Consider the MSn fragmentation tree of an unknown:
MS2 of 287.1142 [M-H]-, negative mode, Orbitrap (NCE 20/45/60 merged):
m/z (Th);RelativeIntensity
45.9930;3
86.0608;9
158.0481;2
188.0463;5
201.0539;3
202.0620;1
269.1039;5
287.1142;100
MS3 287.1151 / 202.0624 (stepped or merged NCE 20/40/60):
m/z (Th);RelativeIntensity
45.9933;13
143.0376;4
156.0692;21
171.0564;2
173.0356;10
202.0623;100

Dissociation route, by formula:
C14H15N4O3-, minus C4H7NO gives C10H8N3O2-
1. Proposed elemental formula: C14H16N4O3
2. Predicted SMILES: CC(C)(CNc1ccnc2c([N+](=O)[O-])cccc12)C(N)=O
